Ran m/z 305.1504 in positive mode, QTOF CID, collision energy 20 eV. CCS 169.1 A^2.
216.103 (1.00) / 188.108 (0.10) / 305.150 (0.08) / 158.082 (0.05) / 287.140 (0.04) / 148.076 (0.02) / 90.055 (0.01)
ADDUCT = [M+H]+
FORMULA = C16H20N2O4
FRAGMENTS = 287.140 C16H19N2O3+; 216.103 C13H14NO2+; 188.108 C12H14NO+; 158.082 C7H12NO3+
SMILES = CN(CC(=O)O)C(=O)CCCN1C(=O)CCc2ccccc21
NAME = 2-[N-methyl-4-(2-oxo-1,2,3,4-tetrahydroquinolin-1-yl)butanamido]acetic acid
